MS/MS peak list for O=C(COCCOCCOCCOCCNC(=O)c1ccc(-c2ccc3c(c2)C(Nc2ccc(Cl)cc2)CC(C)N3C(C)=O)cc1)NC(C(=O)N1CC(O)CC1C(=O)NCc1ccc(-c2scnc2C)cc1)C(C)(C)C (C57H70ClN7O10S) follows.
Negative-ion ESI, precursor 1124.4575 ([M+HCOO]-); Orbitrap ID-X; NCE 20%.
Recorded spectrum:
intense, above 30% of base peak: 1078.448 [C57H69ClN7O10S-] 608.252 566.242 316.111 87.003
moderate, 5-30%: 439.224 86.007
